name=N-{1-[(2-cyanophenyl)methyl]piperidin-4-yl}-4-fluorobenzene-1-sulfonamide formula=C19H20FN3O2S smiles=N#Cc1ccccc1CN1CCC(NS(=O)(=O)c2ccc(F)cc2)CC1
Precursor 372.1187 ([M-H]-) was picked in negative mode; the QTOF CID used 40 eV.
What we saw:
large: 158.9927, 174.0032, 200.0189, 372.1200. medium: 95.0303, 102.0358, 110.0411, 255.0600. small: 109.0320, 109.0357, 214.0336.
Ion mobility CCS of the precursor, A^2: 193.7
